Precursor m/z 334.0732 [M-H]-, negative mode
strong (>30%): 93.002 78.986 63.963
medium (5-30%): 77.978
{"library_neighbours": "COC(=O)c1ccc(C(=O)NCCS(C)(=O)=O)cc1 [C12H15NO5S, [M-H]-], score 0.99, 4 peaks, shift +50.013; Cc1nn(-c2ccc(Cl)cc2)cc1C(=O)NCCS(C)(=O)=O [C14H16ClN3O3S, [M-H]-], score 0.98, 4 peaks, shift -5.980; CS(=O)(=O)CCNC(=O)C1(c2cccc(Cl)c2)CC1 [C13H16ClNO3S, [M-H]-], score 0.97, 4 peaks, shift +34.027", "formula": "C14H16F3NO3S", "fragments": "93.002 C2H5O2S-, 78.986 CH3O2S-, 77.978 CH2O2S-, 63.963 O2S-", "smiles": "CS(=O)(=O)CCNC(=O)C1(c2cccc(C(F)(F)F)c2)CC1", "name": "N-(2-methanesulfonylethyl)-1-[3-(trifluoromethyl)phenyl]cyclopropane-1-carboxamide", "instrument": "Bruker timsTOF Pro 2", "collision_energy": "40 eV", "ccs": "172.0"}
